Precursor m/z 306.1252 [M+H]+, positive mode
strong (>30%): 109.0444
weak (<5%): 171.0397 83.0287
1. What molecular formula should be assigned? C15H16FN3O3
2. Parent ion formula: C15H17FN3O3+
3. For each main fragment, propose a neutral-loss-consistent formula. 109.0444 C7H6F+
4. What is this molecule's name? ethyl 3-{[(3-fluorobenzyl)amino]carbonyl}-1-methyl-1H-pyrazole-5-carboxylate
5. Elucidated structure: C(C)OC(=O)c1cc(C(=O)NCc2cccc(F)c2)nn1C
6. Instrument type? Orbitrap ID-X
7. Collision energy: 60% (normalized)
